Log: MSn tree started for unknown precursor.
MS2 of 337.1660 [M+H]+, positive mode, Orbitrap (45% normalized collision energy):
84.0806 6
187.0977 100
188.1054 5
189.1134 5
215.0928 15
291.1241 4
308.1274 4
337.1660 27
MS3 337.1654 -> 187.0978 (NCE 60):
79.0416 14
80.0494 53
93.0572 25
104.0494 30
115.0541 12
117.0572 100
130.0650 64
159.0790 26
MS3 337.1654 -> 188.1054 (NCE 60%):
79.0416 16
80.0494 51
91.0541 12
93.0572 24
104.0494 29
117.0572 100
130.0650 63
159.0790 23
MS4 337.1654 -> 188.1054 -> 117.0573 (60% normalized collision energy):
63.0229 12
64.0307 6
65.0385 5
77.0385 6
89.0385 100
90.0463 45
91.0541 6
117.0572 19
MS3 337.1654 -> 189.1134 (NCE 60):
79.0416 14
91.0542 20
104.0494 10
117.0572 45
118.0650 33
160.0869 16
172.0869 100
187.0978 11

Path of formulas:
C19H21N4O2+ -(C9H10O2)-> C10H11N4+
C19H21N4O2+ -(C9H9O2)-> C10H12N4+ -(C2H5N3)-> C8H7N+
C19H21N4O2+ -(C9H8O2)-> C10H13N4+
Q: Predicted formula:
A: C19H20N4O2
Q: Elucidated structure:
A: CCOc1ccccc1C(=O)NCc1cc(-c2ccncc2)nn1C
